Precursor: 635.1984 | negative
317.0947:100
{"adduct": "[2M-H]-", "neutral_mass": "318.1016", "formula": "C16H15FN2O4", "fragments": "317.0947 C16H14FN2O4-", "instrument": "Bruker timsTOF Pro 2", "collision_energy": "20 eV", "ccs": "233.2"}
